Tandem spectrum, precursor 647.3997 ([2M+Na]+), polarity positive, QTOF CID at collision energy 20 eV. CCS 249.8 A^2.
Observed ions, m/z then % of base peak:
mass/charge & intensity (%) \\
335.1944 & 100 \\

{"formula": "C16H28N2O4"}
